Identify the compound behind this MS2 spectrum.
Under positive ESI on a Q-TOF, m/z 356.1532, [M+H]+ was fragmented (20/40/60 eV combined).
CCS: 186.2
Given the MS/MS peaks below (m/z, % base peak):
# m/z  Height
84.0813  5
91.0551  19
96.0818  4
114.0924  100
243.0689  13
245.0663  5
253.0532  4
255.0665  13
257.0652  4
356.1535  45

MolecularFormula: C20H22ClN3O. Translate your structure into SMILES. OC1CCCN(Cc2nc3cc(Cl)ccc3n2Cc2ccccc2)C1.
